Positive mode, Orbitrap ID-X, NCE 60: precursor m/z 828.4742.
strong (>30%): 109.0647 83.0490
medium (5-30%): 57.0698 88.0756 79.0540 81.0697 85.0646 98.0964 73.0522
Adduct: [M+H]+
Formula: C42H69NO15
Smiles: COC1C(OC(C)=O)CC(=O)OC(C)CC=CC=CC(O)C(C)CC(CC=O)C1OC1OC(C)C(OC2CC(C)(O)C(OC(=O)CC(C)C)C(C)O2)C(N(C)C)C1O
Name: josamycin
